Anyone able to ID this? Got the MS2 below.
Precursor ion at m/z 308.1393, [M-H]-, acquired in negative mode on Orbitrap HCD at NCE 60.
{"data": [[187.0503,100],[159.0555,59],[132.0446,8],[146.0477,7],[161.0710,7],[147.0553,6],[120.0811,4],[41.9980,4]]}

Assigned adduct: [M-H]-. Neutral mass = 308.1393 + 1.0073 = 309.1466 Da.
Q: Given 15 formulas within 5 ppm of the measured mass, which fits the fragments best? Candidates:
C8H17F2N9O2 -2.4 ppm, 93%
C18H19N3O2 -3.7 ppm, 100%
C9H21FN7O2P -4.1 ppm, 89%
Going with C18H19N3O2 here - most fragments fit it, -3.7 ppm off, RDBE 11.
Fragment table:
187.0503 C10H7N2O2-, loss of C8H11N
161.0710 C9H9N2O-, loss of C9H9NO
159.0555 C9H7N2O-, loss of C9H11NO
147.0553 C8H7N2O-, loss of C10H11NO
146.0477 C8H6N2O-, loss of C10H12NO
132.0446 C8H6NO-, loss of C10H12N2O
120.0811 C8H10N-, loss of C10H8N2O2
41.9980 CNO-, loss of C17H18N2O; cyanate
Fragments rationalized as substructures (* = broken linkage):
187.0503 *C(=O)Cn1c(C)cc(C)c(C#N)c1=O
161.0710 *Cn1c(C)cc(C)c(C#N)c1=O
159.0555 *Cn1c(C)cc(C)c(C#N)c1=O
147.0553 *n1c(C)cc(C)c(C#N)c1=O
Candidate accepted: Cc1ccc(NC(=O)Cn2c(C)cc(C)c(C#N)c2=O)cc1C, C18H19N3O2.
Isomers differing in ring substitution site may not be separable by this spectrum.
